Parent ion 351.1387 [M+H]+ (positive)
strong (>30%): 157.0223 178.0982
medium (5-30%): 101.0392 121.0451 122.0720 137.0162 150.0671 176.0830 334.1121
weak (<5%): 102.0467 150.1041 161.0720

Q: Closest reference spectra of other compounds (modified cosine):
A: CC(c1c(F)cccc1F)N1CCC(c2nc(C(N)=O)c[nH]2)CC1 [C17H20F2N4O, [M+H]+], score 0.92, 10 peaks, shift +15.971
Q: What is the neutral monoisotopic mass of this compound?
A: 350.1310
Q: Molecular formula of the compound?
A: C17H20ClFN4O
Q: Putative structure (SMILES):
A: CC(c1cccc(Cl)c1F)N1CCC(c2nc(C(N)=O)c[nH]2)CC1
Q: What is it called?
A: 2-{1-[1-(3-chloro-2-fluorophenyl)ethyl]piperidin-4-yl}-1H-imidazole-4-carboxamide
Q: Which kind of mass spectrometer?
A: Bruker timsTOF Pro 2
Q: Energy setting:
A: 40 eV
Q: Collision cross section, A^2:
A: 179.4
